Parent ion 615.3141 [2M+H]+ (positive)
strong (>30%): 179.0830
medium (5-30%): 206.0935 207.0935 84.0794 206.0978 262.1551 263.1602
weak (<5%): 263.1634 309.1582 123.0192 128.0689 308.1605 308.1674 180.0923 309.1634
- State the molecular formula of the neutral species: C15H21N3O4
- RDB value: 7
- Give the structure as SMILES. CCCCn1nc(C(=O)N2CCC(C)(C(=O)O)C2)ccc1=O
- Instrument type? Bruker timsTOF Pro 2
- Energy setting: 60 eV
- CCS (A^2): 240.7
